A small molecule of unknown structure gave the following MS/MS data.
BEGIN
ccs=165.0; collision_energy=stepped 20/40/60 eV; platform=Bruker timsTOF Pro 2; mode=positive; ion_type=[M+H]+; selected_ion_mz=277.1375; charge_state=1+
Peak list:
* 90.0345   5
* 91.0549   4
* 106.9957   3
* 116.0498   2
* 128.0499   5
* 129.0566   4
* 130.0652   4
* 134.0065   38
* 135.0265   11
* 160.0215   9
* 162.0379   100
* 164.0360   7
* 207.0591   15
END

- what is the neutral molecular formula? C15H20N2OS
- Best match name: 2-[(3-cyanophenyl)sulfanyl]-N-(2-methylbutan-2-yl)propanamide
- Enter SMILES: CCC(C)(C)NC(=O)C(C)Sc1cccc(C#N)c1
